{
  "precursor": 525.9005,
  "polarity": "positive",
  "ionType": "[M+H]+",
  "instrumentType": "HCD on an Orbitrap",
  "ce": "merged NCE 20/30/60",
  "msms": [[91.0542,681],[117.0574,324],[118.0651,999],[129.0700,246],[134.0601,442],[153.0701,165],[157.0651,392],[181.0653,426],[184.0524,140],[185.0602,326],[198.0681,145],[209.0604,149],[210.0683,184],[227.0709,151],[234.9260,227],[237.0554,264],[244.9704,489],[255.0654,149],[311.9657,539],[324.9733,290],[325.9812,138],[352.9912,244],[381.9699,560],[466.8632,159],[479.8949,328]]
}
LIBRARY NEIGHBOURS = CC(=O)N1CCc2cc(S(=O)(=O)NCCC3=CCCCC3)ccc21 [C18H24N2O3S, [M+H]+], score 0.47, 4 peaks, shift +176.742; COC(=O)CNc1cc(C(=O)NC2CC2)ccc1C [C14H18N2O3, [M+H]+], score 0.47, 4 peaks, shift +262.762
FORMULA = C15H13I2NO4
NEUTRAL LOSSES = CH2O2 (formic acid (or H2O + CO)) to 479.8949
DIAGNOSTIC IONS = 91.0542 = benzyl/tropylium
NP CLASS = Amino acids and Peptides; Small peptides
SMILES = NC(Cc1ccc(Oc2ccc(O)c(I)c2)c(I)c1)C(=O)O
NAME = 3,3'-Diiodo-L-thyronine
MAIN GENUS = Homo
